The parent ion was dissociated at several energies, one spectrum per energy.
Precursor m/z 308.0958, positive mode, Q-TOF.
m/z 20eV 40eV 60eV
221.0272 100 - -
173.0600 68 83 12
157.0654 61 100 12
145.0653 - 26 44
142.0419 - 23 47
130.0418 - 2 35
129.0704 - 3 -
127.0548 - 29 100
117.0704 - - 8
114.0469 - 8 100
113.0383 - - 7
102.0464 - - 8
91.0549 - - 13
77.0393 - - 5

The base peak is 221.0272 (C11H9O3S+) when the collision energy is low and 114.0469 (C9H6+) when it is high.
1. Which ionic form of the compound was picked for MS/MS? [M+H]+
2. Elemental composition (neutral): C15H17NO4S
3. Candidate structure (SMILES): COc1ccc(S(=O)(=O)N2CCOCC2)c2ccccc12
